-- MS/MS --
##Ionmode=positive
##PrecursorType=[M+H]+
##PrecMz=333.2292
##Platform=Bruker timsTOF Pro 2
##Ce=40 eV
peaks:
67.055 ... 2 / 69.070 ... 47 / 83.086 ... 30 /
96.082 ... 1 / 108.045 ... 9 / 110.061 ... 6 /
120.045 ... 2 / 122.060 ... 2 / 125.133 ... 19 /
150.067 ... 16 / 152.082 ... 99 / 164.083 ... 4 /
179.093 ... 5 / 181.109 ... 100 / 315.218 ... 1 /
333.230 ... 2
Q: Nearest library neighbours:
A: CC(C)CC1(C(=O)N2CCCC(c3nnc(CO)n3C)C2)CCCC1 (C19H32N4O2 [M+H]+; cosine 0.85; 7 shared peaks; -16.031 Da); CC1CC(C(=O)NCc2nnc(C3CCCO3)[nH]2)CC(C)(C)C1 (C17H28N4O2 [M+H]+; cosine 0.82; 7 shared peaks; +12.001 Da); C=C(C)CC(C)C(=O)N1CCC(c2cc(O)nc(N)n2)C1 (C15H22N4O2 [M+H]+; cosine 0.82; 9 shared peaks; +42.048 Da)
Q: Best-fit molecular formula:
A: C18H28N4O2
Q: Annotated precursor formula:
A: C18H29N4O2+
Q: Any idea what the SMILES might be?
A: C1(C)CC(C(=O)N2CCC(c3cc(O)nc(N)n3)C2)CC(C)(C)C1
